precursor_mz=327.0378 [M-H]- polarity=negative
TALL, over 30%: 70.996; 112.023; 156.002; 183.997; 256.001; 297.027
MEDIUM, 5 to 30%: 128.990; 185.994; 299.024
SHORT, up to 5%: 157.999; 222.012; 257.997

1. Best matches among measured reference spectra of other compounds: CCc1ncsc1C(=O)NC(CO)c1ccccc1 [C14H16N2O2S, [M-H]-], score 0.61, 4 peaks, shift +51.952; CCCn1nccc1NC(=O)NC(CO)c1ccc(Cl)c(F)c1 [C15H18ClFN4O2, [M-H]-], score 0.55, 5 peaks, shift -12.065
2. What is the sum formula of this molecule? C14H14ClFN2O2S
3. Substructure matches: amide, alcohol, benzene ring, thiazole, aryl fluoride, aryl chloride
4. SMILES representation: Cc1nc(C)c(C(=O)NC(CO)c2ccc(Cl)c(F)c2)s1
5. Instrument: Bruker timsTOF Pro 2
6. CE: stepped 20/40/60 eV
7. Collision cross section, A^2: 175.6
